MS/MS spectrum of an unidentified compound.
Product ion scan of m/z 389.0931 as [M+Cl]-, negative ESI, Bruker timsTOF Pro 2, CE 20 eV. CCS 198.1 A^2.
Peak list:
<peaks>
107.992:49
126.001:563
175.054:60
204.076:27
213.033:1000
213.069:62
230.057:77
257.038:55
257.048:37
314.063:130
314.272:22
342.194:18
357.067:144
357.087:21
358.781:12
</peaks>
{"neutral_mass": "354.1249", "precursor_ion": "C16H22ClN2O5S-", "fragments": "213.033 C8H9N2O3S-", "formula": "C16H22N2O5S", "rdbe": "7", "groups": "carboxylic acid; amide; aniline nitrogen; sulfonamide; benzene ring", "smiles": "Cc1ccc(C(=O)NC2CCC(C(=O)O)CC2)cc1NS(C)(=O)=O", "name": "4-(3-methanesulfonamido-4-methylbenzamido)cyclohexane-1-carboxylic acid"}
